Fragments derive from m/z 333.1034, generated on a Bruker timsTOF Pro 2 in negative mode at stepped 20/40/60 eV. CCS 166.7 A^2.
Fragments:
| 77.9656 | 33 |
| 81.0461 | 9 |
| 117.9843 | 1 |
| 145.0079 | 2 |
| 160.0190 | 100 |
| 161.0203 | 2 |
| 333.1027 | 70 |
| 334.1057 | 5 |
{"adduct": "[M-H]-", "neutral_mass": "334.1100", "formula": "C15H18N4O3S", "smiles": "n1cc(S(=O)(=O)NC(CO)Cc2c[nH]c3ccccc23)cn1C"}
